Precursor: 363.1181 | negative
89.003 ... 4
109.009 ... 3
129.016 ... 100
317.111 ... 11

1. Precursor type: [M+HCOO]-
2. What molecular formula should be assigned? C14H17F3N2O3
3. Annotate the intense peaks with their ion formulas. 317.111 C14H16F3N2O3-, 129.016 C6H3F2O-, 109.009 C6H2FO-, 89.003 C6HO-
4. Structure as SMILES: O=C(NCCOc1ccc(F)cc1F)N1CC(F)CC1CO
5. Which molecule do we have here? N-[2-(2,4-difluorophenoxy)ethyl]-4-fluoro-2-(hydroxymethyl)pyrrolidine-1-carboxamide
6. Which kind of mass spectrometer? Bruker timsTOF Pro 2
7. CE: 20/40/60 eV combined
8. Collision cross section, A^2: 178.8
